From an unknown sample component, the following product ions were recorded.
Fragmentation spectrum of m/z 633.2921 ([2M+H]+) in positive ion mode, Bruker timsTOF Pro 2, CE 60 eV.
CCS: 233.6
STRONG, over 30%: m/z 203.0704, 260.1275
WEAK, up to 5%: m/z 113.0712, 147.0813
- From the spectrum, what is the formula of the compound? C17H20N2O4
- Proposed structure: COc1cc(C)cc2c(C)c(C(=O)N3CC(=O)NC(C)C3)oc12
- Name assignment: 4-(7-methoxy-3,5-dimethyl-1-benzofuran-2-carbonyl)-6-methylpiperazin-2-one
